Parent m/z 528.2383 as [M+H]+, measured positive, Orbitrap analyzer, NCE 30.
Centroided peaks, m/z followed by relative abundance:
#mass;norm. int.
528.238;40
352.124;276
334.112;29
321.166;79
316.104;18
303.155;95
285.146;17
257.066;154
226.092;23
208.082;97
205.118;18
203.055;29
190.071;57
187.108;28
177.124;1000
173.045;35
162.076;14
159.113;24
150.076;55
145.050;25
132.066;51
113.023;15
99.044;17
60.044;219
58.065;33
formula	C20H37N3O13
smiles	CNC1CC(N)C(O)C(OC2OC(CO)C(O)C3OC4(OC(C(N)CO)C(O)C(O)C4O)OC23)C1O
name	hygromycin b
